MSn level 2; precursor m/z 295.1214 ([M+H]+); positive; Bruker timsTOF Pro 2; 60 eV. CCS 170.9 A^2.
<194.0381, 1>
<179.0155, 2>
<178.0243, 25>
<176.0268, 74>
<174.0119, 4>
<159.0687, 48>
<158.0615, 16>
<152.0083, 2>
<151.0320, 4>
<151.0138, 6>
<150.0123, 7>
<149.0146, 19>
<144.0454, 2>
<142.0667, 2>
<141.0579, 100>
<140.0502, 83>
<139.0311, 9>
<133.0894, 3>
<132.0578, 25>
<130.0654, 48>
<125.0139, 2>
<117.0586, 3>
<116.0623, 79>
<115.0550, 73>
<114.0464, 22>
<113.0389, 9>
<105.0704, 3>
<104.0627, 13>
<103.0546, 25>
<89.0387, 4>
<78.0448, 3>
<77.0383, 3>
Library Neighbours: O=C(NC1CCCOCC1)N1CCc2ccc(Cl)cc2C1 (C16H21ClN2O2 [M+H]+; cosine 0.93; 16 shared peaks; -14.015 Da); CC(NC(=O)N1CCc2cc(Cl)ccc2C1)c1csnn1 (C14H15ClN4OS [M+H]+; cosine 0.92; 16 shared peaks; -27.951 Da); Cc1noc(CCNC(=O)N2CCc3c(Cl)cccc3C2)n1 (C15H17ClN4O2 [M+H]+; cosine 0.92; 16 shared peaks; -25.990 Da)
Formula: C15H19ClN2O2
Fragments: 141.0579 C10H7N+, 140.0502 C10H6N+, 116.0623 C9H8+
Smiles: O=C(NC1CCOCC1)N1CCc2ccc(Cl)cc2C1
Name: 7-chloro-N-(oxan-4-yl)-1,2,3,4-tetrahydroisoquinoline-2-carboxamide
